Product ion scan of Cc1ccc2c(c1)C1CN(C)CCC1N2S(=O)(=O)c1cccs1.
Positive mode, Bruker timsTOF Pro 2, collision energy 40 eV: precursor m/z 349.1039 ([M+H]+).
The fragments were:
[82.0651:14] [C5H8N+]
[130.0661:8] [C9H8N+]
[131.0733:100] [C9H9N+]
[133.0885:46] [C9H11N+]
[144.0812:69] [C10H10N+]
[145.0885:58] [C10H11N+]
[158.0969:87] [C11H12N+]
[159.1030:52] [C11H13N+]
[170.0973:17] [C12H12N+]
[171.1042:22] [C12H13N+]
[172.1116:28] [C12H14N+]
[173.1096:21]
[174.1152:14] [C11H14N2+]
[187.1236:37] [C12H15N2+]
[201.1388:12] [C13H17N2+]
[202.1465:64] [C13H18N2+]
